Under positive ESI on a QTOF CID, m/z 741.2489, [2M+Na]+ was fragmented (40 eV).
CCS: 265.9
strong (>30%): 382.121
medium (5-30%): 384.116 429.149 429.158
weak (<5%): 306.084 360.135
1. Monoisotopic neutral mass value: 359.1304
2. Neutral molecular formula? C18H21N3O3S
3. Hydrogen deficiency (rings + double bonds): 10
4. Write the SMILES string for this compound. Cc1ccc(-c2nc(C)c(C(=O)N3CCOC(C(N)=O)C3)s2)c(C)c1
